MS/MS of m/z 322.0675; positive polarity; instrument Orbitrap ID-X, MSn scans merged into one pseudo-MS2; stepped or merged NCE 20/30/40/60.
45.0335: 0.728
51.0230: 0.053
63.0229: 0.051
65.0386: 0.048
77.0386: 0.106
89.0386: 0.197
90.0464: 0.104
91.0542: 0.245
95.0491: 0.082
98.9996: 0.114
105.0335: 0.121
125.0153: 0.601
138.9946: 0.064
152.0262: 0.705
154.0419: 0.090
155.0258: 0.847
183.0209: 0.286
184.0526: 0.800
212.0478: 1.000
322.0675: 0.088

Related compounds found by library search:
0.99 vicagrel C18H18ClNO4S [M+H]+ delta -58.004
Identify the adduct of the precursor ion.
[M+H]+
Anyone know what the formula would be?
C16H16ClNO2S
Class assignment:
Carboxylic acids and derivatives / Amino acids, peptides, and analogues
Proposed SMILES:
COC(=O)C(c1ccccc1Cl)N1CCc2sccc2C1
Identified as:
clopidogrel
